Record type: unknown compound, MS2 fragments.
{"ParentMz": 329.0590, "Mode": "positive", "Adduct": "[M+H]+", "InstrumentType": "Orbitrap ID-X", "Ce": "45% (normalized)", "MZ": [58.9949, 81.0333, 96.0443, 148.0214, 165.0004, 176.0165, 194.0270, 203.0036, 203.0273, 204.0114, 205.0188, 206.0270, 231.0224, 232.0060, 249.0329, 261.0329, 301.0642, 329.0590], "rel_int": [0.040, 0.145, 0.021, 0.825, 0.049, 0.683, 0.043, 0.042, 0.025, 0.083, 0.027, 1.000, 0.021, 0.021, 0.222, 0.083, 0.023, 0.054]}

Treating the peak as [M+H]+ leaves a neutral of 329.0590 - 1.0073 = 328.0517 Da.
Formula: C16H12N2O4S, -0.2 ppm, RDBE 12 (one of 52 candidates at 5 ppm).
Fragments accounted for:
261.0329 C12H9N2O3S+, loss of C4H4O
249.0329 C11H9N2O3S+, loss of C5H4O
206.0270 C10H8NO2S+, loss of C6H5NO2
204.0114 C10H6NO2S+, loss of C6H7NO2
203.0036 C10H5NO2S+, loss of C6H8NO2
176.0165 C9H6NOS+, loss of C7H7NO3
148.0214 C8H6NS+, loss of C8H7NO4
81.0333 C5H5O+, loss of C11H8N2O3S
Annotation: O=C(NCc1ccoc1)c1cnc(-c2ccc3c(c2)OCO3)s1, C16H12N2O4S
